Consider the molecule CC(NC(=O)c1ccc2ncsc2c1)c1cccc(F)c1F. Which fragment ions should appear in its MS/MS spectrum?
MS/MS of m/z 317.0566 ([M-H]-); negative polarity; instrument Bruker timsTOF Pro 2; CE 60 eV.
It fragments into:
#1 253.0234 | 4.3% C14H6FN2S-
#2 233.0179 | 9.5%
#3 208.0222 | 2.0%
#4 159.0024 | 8.5% C8H3N2S-
#5 148.0216 | 2.9%
#6 134.0066 | 35.4% C7H4NS-
#7 113.0213 | 50.2% C6H3F2-
#8 106.9956 | 15.6%
#9 93.0148 | 100.0% C6H2F-
#10 73.0081 | 47.9% C6H-
CCS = 173.3
